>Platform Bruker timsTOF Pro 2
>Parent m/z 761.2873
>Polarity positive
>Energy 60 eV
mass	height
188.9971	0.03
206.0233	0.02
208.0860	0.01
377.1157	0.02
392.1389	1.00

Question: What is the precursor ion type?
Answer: [2M+Na]+
Question: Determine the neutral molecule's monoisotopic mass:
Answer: 369.1489
Question: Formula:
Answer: C20H20FN3O3
Question: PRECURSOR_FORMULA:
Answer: C40H40F2N6NaO6+
Question: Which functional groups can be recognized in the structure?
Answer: amide; methoxy; benzene ring; pyrazole; aryl fluoride
Question: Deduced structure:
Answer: COc1ccc(F)c(C(=O)NC(C)c2ccccc2-n2cccn2)c1OC
Question: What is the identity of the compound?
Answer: 6-fluoro-2,3-dimethoxy-N-{1-[2-(1H-pyrazol-1-yl)phenyl]ethyl}benzamide
